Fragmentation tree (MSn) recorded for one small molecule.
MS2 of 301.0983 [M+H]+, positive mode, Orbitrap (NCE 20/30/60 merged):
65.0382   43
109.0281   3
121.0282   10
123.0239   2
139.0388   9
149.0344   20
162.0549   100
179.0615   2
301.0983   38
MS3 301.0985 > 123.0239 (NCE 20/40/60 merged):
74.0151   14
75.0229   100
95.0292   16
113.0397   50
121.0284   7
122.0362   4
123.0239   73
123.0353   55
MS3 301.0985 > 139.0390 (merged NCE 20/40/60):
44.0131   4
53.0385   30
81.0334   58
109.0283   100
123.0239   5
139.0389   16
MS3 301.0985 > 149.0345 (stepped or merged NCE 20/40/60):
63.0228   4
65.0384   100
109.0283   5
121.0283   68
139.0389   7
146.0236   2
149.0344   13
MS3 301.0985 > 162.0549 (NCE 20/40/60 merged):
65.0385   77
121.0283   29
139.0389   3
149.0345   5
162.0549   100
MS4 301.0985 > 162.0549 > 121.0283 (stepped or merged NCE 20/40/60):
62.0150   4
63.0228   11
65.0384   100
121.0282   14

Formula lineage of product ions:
C16H14FN2O3+ -(C9H10N2O2)-> C7H4FO+
C16H14FN2O3+ -(C7H6FNO)-> C9H8NO2+ -(C2H3N)-> C7H5O2+
{"formula": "C16H13FN2O3", "name": "N'-[1-(1,3-benzodioxol-5-yl)ethylidene]-3-fluorobenzohydrazide", "smiles": "CC(=NNC(=O)c1cccc(F)c1)c1ccc2c(c1)OCO2"}
